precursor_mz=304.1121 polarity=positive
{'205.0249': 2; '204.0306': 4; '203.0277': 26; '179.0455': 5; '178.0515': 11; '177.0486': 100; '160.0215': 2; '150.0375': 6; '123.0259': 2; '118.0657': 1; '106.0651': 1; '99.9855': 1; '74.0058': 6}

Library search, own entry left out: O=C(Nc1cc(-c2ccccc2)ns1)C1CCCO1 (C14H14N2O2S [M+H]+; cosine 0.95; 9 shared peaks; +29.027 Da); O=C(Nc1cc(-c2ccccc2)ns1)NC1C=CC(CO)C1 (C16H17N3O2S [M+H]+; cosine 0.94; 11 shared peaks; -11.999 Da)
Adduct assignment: [M+H]+
Formula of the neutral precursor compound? C15H17N3O2S
Exercise: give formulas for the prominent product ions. 203.0277 C10H7N2OS+, 177.0486 C9H9N2S+
Write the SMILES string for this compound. O=C(Nc1cc(-c2ccccc2)ns1)NC1CCCOC1
MS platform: Bruker timsTOF Pro 2
Collision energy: 40 eV
Collision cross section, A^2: 172.5
